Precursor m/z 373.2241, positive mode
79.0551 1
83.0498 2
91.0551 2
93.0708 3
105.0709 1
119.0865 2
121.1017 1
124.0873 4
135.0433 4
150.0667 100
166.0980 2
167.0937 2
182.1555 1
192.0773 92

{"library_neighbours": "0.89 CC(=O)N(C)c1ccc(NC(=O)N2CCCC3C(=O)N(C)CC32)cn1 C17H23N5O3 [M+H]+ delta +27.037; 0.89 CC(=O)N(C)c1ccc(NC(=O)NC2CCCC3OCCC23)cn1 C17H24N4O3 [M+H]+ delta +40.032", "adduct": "[M+H]+", "formula": "C20H28N4O3", "fragments": "192.0773 C9H10N3O2+; 150.0667 C7H8N3O+; 135.0433 C8H7O2+; 124.0873 C6H10N3+", "rdbe": "9", "smiles": "CC(=O)N(C)c1ccc(NC(=O)N2CC3(CCC3)C2C2CCOCC2)cn1", "name": "N-[6-(N-methylacetamido)pyridin-3-yl]-1-(oxan-4-yl)-2-azaspiro[3.3]heptane-2-carboxamide", "instrument": "Bruker timsTOF Pro 2", "collision_energy": "40 eV", "ccs": "198.7"}
